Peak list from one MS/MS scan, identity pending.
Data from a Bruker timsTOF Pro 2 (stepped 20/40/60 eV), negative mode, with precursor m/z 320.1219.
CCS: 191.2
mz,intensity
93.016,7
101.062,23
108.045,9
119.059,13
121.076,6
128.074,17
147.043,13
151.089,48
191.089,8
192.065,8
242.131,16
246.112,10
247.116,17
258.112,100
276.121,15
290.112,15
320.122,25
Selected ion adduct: [M-H]-
Which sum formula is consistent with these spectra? C16H17F2N3O2
Give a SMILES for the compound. O=C(NCc1cc(F)ccc1F)C1CCCOC1c1ncc[nH]1
